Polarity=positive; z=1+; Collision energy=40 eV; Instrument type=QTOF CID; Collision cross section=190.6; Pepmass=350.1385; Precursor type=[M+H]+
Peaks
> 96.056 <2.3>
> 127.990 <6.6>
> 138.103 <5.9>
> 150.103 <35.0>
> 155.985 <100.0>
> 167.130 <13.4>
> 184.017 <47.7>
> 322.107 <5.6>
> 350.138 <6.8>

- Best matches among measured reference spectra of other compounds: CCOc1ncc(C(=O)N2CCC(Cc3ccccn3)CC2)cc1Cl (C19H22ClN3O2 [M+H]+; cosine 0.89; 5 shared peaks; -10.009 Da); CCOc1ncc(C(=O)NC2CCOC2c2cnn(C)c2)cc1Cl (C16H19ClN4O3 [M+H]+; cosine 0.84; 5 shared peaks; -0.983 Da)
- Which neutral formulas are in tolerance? C16H20ClN5O2 (+1.9 ppm), C16H28ClNOS2 (+3.3 ppm), C10H22ClF2N5O4 (-4.6 ppm), C14H24NO7P (+6.3 ppm); 71 CHNOPSFCl formulas within 10 ppm
- Formula: C16H20ClN5O2
- Major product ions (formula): 184.017 C8H7ClNO2+; 155.985 C6H3ClNO2+; 150.103 C8H12N3+
- Predicted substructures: amide, pyridine, aryl chloride
- Structural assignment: CCOc1ncc(C(=O)NCc2nnc3n2CCCCC3)cc1Cl
- Name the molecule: 5-chloro-6-ethoxy-N-({5H,6H,7H,8H,9H-[1,2,4]triazolo[4,3-a]azepin-3-yl}methyl)pyridine-3-carboxamide
